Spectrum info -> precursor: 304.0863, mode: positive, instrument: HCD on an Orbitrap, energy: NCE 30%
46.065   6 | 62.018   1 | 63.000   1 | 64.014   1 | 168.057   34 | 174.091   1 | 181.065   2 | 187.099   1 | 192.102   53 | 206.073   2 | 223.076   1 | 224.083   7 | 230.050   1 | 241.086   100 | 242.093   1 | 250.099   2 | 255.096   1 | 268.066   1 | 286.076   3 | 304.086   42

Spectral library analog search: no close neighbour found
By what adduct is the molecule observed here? [M+H]+
Exact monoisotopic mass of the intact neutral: 303.0793
Formulas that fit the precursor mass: C7H12F3N5O5 (-0.1 ppm), C14H19Cl2NO2 (-0.9 ppm), C10H11F2N5O4 (+3.7 ppm), C8H13F4N5OS (+4.4 ppm); 24 CHNOPSFCl formulas within 5 ppm
Determine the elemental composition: C14H19Cl2NO2
Losses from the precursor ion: H2O (water) to 286.076
Chemical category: Nitrogen mustard compounds
Substructures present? carboxylic acid, aniline nitrogen, benzene ring
Molecular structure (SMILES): O=C(O)CCCc1ccc(N(CCCl)CCCl)cc1
What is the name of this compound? chlorambucil
